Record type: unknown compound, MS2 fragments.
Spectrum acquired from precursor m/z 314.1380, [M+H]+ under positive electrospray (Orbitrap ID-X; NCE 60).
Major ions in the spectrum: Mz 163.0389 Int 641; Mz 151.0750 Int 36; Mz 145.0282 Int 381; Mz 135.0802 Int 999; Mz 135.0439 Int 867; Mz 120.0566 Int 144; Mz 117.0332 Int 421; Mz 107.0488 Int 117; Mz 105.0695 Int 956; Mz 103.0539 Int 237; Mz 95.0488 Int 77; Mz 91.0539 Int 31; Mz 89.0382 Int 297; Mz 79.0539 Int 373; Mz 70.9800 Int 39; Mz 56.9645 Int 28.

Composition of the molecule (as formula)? C18H19NO4. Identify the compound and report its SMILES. COc1ccc(CCNC(=O)C=Cc2ccc(O)c(O)c2)cc1. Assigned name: N-Caffeoyl O-methyltyramine.
